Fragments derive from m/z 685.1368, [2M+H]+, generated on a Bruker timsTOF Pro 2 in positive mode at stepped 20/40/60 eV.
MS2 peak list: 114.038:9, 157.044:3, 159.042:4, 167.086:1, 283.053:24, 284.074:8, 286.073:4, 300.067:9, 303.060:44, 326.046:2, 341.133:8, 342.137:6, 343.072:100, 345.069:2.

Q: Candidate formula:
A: C15H13F3N2O2S
Q: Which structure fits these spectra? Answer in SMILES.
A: Cc1sc(C(N)=O)cc1NC(=O)Cc1ccc(C(F)(F)F)cc1
